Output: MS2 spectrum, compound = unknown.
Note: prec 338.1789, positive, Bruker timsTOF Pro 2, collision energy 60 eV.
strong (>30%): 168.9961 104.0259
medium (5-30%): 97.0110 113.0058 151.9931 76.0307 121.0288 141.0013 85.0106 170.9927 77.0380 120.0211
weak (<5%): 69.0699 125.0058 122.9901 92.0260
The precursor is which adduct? [M+H]+
What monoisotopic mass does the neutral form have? 337.1712
Precursor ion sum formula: C18H28NO3S+
Annotate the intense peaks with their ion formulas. 168.9961 C7H5O3S+; 104.0259 C7H4O+; 97.0110 C5H5S+
Assign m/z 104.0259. C7H4O+
Single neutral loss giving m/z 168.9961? C11H23N
Which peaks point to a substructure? 77.0380 = phenyl
Best-fit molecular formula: C18H27NO3S
How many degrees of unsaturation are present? 6
Contained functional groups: amide; benzene ring
Molecular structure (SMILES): CCS(=O)(=O)c1ccccc1C(=O)N(C)C(C)C1CCCCC1
